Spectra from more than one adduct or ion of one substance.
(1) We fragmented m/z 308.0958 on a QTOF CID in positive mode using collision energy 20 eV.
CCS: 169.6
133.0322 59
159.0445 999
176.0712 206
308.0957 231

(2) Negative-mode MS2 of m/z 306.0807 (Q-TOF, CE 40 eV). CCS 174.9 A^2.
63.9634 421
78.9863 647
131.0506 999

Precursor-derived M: 307.0885 from 308.0958 as [M+H]+; 307.0880 from 306.0807 as [M-H]-.
- From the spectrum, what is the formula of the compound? C15H17NO4S
- Can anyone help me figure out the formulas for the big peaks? from the [M+H]+ precursor, 176.0712 C10H10NO2+; 159.0445 C10H7O2+; 133.0322 C5H9O2S+
- Putative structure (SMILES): Cc1cccc2cc(C(=O)NC3(C)CCS(=O)(=O)C3)oc12
- Identify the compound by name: 7-methyl-N-(3-methyl-1,1-dioxo-1lambda6-thiolan-3-yl)-1-benzofuran-2-carboxamide
